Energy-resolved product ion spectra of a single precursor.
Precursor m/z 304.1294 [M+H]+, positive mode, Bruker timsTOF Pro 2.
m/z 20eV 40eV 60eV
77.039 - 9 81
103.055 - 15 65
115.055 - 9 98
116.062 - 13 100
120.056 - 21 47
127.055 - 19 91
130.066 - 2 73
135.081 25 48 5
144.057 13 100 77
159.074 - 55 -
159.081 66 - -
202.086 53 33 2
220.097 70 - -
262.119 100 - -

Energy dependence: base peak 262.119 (C13H16N3O3+) at low CE -> 116.062 (C9H8+) at high CE.
1. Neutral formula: C15H17N3O4
2. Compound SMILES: COc1cccc(C2CC(O)CN2C(=O)c2noc(C)n2)c1
